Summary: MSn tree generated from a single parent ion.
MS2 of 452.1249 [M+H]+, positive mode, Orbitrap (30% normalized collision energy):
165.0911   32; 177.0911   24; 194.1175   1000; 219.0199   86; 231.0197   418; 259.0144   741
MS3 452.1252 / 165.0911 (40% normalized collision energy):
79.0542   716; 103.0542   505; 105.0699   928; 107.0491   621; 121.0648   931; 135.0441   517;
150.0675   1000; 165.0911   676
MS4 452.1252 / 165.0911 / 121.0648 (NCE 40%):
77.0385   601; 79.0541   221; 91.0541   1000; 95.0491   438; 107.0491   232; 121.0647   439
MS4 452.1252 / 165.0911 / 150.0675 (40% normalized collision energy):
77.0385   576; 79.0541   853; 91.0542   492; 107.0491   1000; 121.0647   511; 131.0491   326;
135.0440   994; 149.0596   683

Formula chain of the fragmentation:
C21H21F3N3O3S+, minus C11H8F3N3OS gives C10H13O2+, minus C2H4O gives C8H9O+
C21H21F3N3O3S+, minus C11H8F3N3OS gives C10H13O2+, minus CH3 gives C9H10O2+
{"formula": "C21H20F3N3O3S", "smiles": "COc1cc2c(cc1OC)CN(C(=O)CSc1nc(C)cc(C(F)(F)F)c1C#N)CC2"}
